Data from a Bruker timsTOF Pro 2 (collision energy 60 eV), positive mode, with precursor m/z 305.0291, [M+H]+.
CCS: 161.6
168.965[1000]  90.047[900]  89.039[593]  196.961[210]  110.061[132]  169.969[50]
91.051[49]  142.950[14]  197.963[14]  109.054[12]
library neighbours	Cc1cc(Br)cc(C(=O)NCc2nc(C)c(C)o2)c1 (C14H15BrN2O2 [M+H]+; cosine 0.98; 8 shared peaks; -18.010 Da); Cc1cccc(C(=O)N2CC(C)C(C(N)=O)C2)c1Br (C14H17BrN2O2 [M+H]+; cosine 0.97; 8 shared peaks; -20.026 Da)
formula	C14H13BrN2O
fragments	168.965 C7H6Br+, 90.047 C7H6+, 89.039 C7H5+
smiles	Cc1cc(NC(=O)c2cccc(C)c2Br)ccn1
name	2-bromo-3-methyl-N-(2-methylpyridin-4-yl)benzamide
